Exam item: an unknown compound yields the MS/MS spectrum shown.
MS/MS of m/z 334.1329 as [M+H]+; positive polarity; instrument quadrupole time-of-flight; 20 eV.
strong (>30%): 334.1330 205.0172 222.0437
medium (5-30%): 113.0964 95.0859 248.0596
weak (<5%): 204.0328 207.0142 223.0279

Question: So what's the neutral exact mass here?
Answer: 333.1244
Question: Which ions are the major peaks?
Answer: 248.0596 C12H11ClN3O+, 222.0437 C10H9ClN3O+, 205.0172 C10H6ClN2O+, 113.0964 C7H13O+, 95.0859 C7H11+
Question: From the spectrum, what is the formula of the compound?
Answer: C17H20ClN3O2
Question: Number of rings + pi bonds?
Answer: 9
Question: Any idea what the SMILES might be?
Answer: CC(NC(=O)c1ccn(-c2ccc(Cl)cc2)n1)C1CCOCC1
Question: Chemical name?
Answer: 1-(4-chlorophenyl)-N-[1-(oxan-4-yl)ethyl]-1H-pyrazole-3-carboxamide
